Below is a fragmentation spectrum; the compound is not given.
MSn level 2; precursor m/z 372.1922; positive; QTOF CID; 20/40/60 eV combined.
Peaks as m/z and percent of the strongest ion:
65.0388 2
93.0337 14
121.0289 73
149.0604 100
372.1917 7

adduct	[M+H]+
formula	C20H25N3O4
groups	amide, methoxy, benzene ring, piperidine
smiles	CCOc1ccc(C(=O)N2CCC(OC)(c3nc(C4CC4)no3)CC2)cc1
